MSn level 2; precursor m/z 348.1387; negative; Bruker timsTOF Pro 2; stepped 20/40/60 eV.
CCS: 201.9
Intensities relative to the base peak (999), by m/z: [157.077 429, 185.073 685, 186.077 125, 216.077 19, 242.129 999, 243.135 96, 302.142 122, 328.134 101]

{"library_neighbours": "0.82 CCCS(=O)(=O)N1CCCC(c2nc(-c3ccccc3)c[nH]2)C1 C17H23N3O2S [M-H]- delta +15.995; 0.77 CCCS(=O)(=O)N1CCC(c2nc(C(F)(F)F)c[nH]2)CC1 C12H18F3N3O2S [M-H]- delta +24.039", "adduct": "[M-H]-", "candidate_formulas": "C17H23N3O3S (-0.1 ppm), C12H24ClN7OS (+2.3 ppm), C12H26F3N3OS2 (-2.8 ppm), C16H26Cl2FN3 (-8.0 ppm); 59 CHNOPSFCl formulas within 10 ppm", "formula": "C17H23N3O3S", "fragments": "242.129 C14H16N3O-, 185.073 C11H9N2O-, 157.077 C10H9N2-", "groups": "amide, sulfone, benzene ring, imidazole", "smiles": "Cc1cccc2[nH]c(CCC(=O)N(CCS(C)(=O)=O)C3CC3)nc12"}
